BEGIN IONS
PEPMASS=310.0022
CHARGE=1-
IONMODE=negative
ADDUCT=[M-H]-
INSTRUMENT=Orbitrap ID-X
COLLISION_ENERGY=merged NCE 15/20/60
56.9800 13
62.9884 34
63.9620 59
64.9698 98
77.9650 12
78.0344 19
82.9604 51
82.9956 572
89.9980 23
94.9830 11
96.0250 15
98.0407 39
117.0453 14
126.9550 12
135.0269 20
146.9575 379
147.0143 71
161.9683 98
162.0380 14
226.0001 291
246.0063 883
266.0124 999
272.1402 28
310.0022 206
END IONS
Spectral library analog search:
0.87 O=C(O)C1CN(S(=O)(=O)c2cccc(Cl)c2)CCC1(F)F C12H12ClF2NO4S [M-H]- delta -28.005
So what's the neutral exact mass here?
311.0098
Candidate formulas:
C10H11F2NO4S2 (-0.9 ppm), C9H7F2NO9 (+1.9 ppm), C8H3ClFN9O2 (+4.0 ppm), C11H7FN3O5P (-4.0 ppm), C7H12F3NO5S2 (-4.6 ppm); 36 CHNOPSFCl formulas within 5 ppm
Best-fit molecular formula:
C10H11F2NO4S2
Determine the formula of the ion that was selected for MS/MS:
C10H10F2NO4S2-
Connectivity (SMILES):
O=C(O)C1CN(S(=O)(=O)c2ccsc2)CCC1(F)F
